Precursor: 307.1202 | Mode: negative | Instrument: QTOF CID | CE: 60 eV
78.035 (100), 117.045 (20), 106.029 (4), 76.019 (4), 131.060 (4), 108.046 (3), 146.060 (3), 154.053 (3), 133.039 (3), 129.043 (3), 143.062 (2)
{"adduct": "[M-H]-", "candidate_formulas": "C17H16N4O2 (+0.5 ppm), C10H21N4O5P (+8.2 ppm), C13H22ClFN2O3 (-9.2 ppm); 36 CHNOPSFCl formulas within 10 ppm", "formula": "C17H16N4O2", "rdbe": "12", "smiles": "Cc1nc(C(=O)NC2CCOC2c2cccnc2)ccc1C#N"}
